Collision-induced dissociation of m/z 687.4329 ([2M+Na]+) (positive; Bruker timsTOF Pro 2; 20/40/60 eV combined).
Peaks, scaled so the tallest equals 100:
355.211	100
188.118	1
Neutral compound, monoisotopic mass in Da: 332.2212. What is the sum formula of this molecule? C18H28N4O2. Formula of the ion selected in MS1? C36H56N8NaO4+. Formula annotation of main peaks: 355.211 C18H28N4NaO2+. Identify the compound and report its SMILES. CC1(NC(=O)NCc2ccn(C3CCCC3)n2)CCOC1C1CC1.
